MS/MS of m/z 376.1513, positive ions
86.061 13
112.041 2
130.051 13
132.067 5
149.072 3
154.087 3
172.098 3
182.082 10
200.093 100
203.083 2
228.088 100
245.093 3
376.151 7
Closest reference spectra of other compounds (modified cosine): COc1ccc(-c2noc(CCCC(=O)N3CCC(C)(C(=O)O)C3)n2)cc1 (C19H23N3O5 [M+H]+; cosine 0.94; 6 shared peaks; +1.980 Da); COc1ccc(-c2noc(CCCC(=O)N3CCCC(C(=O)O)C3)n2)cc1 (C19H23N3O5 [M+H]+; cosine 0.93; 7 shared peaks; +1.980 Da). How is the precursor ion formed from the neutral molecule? [M+H]+. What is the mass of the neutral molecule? 375.1430. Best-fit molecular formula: C18H21N3O6. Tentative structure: COc1ccc(-c2noc(CCCC(=O)N3CCOC(C(=O)O)C3)n2)cc1. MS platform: Bruker timsTOF Pro 2. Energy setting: 20/40/60 eV combined. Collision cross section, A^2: 186.9.
